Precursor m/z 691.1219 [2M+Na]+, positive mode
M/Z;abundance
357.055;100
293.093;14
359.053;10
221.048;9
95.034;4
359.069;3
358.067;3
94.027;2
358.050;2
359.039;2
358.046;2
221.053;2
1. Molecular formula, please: C12H18N2O5S2
2. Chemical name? 2-{[3-(dimethylsulfamoyl)phenyl]methanesulfonyl}propanamide
3. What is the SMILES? CC(C(N)=O)S(=O)(=O)Cc1cccc(S(=O)(=O)N(C)C)c1
4. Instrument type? Bruker timsTOF Pro 2
5. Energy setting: 60 eV
6. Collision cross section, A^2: 236.9
